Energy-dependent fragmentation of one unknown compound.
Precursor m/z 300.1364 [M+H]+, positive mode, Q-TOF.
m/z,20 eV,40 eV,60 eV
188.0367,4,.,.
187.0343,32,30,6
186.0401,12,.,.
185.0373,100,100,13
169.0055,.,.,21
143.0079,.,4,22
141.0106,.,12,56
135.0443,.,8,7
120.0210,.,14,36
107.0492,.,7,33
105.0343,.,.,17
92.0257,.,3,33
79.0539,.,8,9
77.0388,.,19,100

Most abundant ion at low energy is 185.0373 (C9H10ClO2+); at high energy it is 77.0388 (C6H5+).
fragments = 185.0373 C9H10ClO2+; 169.0055 C8H6ClO2+; 141.0106 C7H6ClO+; 107.0492 C7H7O+; 105.0343 C7H5O+; 77.0388 C6H5+
formula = C15H22ClNO3
smiles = C1CC(O)CCC1NCc1cc(Cl)c(OC)c(OC)c1
